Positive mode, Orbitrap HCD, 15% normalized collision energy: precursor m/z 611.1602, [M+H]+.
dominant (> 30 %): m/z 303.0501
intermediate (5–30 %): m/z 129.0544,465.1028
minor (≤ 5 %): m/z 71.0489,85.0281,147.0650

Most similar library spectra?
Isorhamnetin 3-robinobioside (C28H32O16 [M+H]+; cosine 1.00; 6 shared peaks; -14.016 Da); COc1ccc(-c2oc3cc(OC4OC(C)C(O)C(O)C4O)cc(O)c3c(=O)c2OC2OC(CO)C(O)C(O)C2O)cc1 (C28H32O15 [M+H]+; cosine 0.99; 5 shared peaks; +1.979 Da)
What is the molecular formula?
C27H30O16
Index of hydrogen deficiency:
13
Into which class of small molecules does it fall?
Phenylpropanoids and polyketides > Flavonoids > Flavonoid glycosides
Classify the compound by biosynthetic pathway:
Shikimates and Phenylpropanoids / Flavonoids
Structure, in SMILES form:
CC1OC(OCC2OC(Oc3c(-c4ccc(O)c(O)c4)oc4cc(O)cc(O)c4c3=O)C(O)C(O)C2O)C(O)C(O)C1O
Where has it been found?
Hypericum perforatum, Styphnolobium japonicum, Vitis vinifera, Ginkgo biloba, among others
